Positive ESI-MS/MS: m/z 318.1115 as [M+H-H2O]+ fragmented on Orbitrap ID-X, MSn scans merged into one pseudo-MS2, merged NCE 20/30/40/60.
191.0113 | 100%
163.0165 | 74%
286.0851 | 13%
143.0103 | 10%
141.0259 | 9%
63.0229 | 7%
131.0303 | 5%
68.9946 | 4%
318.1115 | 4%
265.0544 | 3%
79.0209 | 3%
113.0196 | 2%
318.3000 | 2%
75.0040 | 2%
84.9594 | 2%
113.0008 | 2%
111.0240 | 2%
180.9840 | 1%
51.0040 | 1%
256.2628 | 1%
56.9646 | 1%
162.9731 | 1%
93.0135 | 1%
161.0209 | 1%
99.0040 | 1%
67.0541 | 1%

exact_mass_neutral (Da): 335.1145
Formula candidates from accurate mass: C14H18N5O3P (+0.2 ppm), C15H17F4NO3 (+1.0 ppm), C8H17F4N7OS (-1.1 ppm), C9H19F2N3O8 (+2.3 ppm), C11H24F2NO4PS (+4.8 ppm); 35 CHNOPSFCl formulas within 5 ppm
What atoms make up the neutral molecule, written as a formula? C15H17F4NO3
Any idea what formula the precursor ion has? C15H16F4NO2+
For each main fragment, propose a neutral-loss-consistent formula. 286.0851 C14H12F4NO+; 191.0113 C8H3F4O+; 163.0165 C7H3F4+; 143.0103 C7H2F3+; 68.9946 CF3+
Present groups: amide, alcohol, methoxy, benzene ring, piperidine, trifluoromethyl, aryl fluoride
Structure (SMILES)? COCC1(O)CCN(C(=O)c2cc(C(F)(F)F)ccc2F)CC1
